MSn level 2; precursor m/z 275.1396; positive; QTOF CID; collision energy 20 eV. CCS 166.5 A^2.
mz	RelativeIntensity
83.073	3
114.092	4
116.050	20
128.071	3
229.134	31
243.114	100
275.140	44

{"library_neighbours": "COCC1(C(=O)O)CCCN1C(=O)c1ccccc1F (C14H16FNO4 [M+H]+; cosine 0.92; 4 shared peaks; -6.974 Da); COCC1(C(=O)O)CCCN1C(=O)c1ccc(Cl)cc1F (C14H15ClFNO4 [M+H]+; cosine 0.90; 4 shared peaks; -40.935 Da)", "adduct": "[M+H]+", "formula": "C15H18N2O3", "smiles": "COCC1(C(=O)O)CCCN1Cc1cccc(C#N)c1"}
